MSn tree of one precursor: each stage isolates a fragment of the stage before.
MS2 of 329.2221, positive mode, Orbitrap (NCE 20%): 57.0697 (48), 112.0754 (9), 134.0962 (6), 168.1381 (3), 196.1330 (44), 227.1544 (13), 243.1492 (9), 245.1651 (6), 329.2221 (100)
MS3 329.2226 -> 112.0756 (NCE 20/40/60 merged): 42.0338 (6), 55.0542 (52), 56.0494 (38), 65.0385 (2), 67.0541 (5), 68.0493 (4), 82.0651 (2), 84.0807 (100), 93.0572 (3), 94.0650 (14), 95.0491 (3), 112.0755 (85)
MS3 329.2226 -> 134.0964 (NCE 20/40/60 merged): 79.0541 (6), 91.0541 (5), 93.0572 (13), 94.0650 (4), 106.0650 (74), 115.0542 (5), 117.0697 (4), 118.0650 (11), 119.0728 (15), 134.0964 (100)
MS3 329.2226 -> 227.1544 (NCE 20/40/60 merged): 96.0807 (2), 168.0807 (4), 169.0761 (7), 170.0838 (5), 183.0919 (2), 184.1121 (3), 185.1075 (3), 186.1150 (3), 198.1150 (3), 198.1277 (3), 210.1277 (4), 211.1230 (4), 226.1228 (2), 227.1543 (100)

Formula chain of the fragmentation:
C20H29N2O2+ -(C14H19NO)-> C6H10NO+
C20H29N2O2+ -(C11H17NO2)-> C9H12N+
C20H29N2O2+ -(C5H10O2)-> C15H19N2+
adduct: [M+H]+
formula: C20H28N2O2
smiles: CC1Cc2ccccc2N1C(=O)C1CCN(C(=O)C(C)(C)C)CC1
